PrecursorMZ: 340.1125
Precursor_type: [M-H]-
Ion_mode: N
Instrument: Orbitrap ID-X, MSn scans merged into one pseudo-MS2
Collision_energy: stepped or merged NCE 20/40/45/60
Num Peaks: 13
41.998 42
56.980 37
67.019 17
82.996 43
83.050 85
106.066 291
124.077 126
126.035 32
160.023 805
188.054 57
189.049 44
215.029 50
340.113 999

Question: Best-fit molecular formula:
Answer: C18H19N3O2S
Question: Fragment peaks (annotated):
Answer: 215.029 C11H7N2OS-, 189.049 C10H9N2S-, 160.023 C9H6NS-, 124.077 C7H10NO-, 106.066 C7H8N-, 82.996 C4H3S-, 41.998 CNO-
Question: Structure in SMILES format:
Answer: Cc1noc(C)c1CCC(=O)NCc1cccnc1-c1cccs1
